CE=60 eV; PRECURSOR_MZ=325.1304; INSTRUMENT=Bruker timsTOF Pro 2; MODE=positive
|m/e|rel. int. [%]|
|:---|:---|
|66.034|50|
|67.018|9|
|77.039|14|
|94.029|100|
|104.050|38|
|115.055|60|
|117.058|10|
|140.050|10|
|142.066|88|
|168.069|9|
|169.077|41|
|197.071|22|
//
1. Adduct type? [M+H]+
2. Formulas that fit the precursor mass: C14H23ClF2N2S (-2.3 ppm), C17H16N4O3 (+2.7 ppm), C17H16F4N2 (-5.7 ppm), C11H17N8O2P (+5.9 ppm), C10H13FN10O2 (+7.5 ppm); 48 CHNOPSFCl formulas within 10 ppm
3. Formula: C17H16N4O3
4. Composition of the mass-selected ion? C17H17N4O3+
5. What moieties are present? amide; imide; benzene ring; pyrimidine
6. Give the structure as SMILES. Cc1nc(-c2ccccc2)ncc1C(=O)NC1CCC(=O)NC1=O
